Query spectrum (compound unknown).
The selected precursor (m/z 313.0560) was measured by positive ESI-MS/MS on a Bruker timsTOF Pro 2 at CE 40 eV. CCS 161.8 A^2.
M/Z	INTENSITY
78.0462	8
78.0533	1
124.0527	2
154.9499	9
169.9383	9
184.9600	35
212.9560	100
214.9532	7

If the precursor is [M+H]+, then M = 313.0560 - 1.0073 = 312.0487 Da.
Allowing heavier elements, C13H17BrN2O2 fits at +4.4 ppm (RDBE 6).
Product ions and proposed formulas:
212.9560 C8H6BrO2+, loss of C5H12N2
184.9600 C7H6BrO+, loss of C6H12N2O
169.9383 C6H3BrO+, loss of C7H15N2O
154.9499 C6H4Br+, loss of C7H14N2O2
78.0462 C6H6+, loss of C7H12BrN2O2
Rough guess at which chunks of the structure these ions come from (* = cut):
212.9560 *C(=O)c1cc(OC)ccc1Br
184.9600 *c1cc(OC)ccc1Br
169.9383 *Oc1ccc(Br)c(*)c1
154.9499 *c1ccc(Br)c(*)c1
Verdict: 1-[1-(2-bromo-5-methoxybenzoyl)pyrrolidin-3-yl]methanamine, formula C13H17BrN2O2, SMILES COc1ccc(Br)c(C(=O)N2CCC(CN)C2)c1.
